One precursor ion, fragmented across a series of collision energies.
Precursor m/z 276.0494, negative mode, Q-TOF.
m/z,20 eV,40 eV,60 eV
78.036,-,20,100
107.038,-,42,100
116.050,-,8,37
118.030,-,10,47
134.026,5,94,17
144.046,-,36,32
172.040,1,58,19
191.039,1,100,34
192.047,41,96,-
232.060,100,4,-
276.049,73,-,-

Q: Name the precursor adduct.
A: [M-H]-
Q: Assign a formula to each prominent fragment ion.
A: 232.060 C10H9F3NO2-, 192.047 C10H7FNO2-, 191.039 C10H6FNO2-, 172.040 C10H6NO2-, 118.030 C7H4NO-, 116.050 C8H6N-, 107.038 C6H5NO-
Q: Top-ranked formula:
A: C11H10F3NO4
Q: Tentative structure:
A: CC(C(=O)Nc1ccc(O)c(C(=O)O)c1)C(F)(F)F
